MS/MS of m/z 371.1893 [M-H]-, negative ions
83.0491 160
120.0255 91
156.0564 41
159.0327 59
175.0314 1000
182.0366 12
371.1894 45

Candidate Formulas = C22H29ClN2O (-0.7 ppm), C20H25FN4O2 (+1.1 ppm), C16H21FN10 (+8.3 ppm); 64 CHNOPSFCl formulas within 10 ppm
Formula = C20H25FN4O2
Precursor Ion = C20H24FN4O2-
Fragments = 156.0564 C9H6N3-, 83.0491 C5H7O-
Rdbe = 10
Smiles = O=C(Nc1cnn(-c2ccccc2F)c1)N1CCC(OC2CCCC2)CC1
Name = 4-(cyclopentyloxy)-N-[1-(2-fluorophenyl)-1H-pyrazol-4-yl]piperidine-1-carboxamide
Instrument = Bruker timsTOF Pro 2
Collision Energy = 40 eV
Ccs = 204.8
